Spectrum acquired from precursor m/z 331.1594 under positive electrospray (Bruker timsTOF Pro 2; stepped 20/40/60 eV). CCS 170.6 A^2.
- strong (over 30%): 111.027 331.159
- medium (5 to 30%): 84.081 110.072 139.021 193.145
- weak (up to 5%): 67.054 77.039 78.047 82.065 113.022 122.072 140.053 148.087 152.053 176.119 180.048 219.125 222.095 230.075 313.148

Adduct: [M+H]+
Candidate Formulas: C17H22N4OS (+2.1 ppm), C11H24F2N4O3S (-4.8 ppm), C19H23ClN2O (+6.8 ppm), C18H23N2O2P (+7.3 ppm), C14H18N8O2 (-9.5 ppm); 45 CHNOPSFCl formulas within 10 ppm
Formula: C17H22N4OS
Precursor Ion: C17H23N4OS+
Fragments: 111.027 C6H7S+, 110.072 C5H8N3+, 84.081 C5H10N+
Smiles: Cc1ccc(NC2CCN(C(=O)Cc3ccc(C)s3)CC2)nn1
